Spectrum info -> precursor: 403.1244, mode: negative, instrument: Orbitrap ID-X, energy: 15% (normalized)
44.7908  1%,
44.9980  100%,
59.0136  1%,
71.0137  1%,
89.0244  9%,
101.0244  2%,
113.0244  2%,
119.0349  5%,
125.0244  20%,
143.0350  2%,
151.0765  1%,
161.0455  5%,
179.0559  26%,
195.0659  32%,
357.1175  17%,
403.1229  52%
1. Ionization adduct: [M+HCOO]-
2. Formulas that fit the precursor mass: C16H22O9 (-0.5 ppm), C18H25ClFO2P (-0.8 ppm), C12H22Cl2F2N6 (+3.0 ppm), C15H20F2N4O2S (-3.6 ppm), C12H21ClF6N2O (+4.3 ppm); 47 CHNOPSFCl formulas within 5 ppm
3. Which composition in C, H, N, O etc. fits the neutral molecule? C16H22O9
4. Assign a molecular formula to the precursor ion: C17H23O11-
5. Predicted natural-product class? Terpenoids; Monoterpenoids
6. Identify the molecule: Sweroside
7. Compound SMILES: C=CC1C(OC2OC(CO)C(O)C(O)C2O)OC=C2C(=O)OCCC21
8. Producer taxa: Swertia japonica, Lonicera japonica and 74 more
